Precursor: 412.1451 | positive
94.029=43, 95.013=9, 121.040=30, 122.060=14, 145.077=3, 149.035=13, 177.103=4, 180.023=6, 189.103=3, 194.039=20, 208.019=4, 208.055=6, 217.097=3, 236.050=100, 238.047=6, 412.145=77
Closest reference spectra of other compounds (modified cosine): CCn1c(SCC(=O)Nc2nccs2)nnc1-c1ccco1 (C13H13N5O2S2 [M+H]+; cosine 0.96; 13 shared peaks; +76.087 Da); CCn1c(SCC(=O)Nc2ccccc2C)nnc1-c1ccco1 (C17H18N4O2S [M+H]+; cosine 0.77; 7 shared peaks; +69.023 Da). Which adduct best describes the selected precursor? [M+H]+. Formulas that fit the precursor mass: C18H28Cl2FNO4 (-0.3 ppm), C20H21N5O3S (+3.2 ppm), C23H23FNO3P (-5.2 ppm), C25H21N3OS (-6.6 ppm); 159 CHNOPSFCl formulas within 10 ppm. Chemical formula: C20H21N5O3S. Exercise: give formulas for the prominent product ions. 194.039 C8H8N3OS+, 180.023 C7H6N3OS+, 122.060 C7H8NO+. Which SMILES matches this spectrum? c1ccc(-c2nnc(SCC(=O)Nc3cccc(N4CCCC4=O)c3)n2CC)o1. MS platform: Bruker timsTOF Pro 2. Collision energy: 20/40/60 eV combined. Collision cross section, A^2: 187.8.
